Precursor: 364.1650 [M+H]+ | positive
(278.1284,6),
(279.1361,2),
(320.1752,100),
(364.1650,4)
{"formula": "C21H21N3O3", "smiles": "c1(C)c(-c2cnc(NC)c(C)c2)ccc2c(=O)c(C(=O)O)cn(C3CC3)c12", "name": "Ozenoxacin", "instrument": "Orbitrap ID-X", "collision_energy": "NCE 30"}
